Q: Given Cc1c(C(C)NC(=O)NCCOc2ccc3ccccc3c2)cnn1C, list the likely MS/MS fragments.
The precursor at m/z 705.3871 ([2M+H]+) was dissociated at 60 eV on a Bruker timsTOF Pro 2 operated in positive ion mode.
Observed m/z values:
	87.055 = 10 [C3H7N2O+]
	97.075 = 56 [C5H9N2+]
	113.071 = 4 [C5H9N2O+]
	123.093 = 100 [C7H11N2+]
	141.069 = 4 [C11H9+]
	142.075 = 5
Collision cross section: 249.8
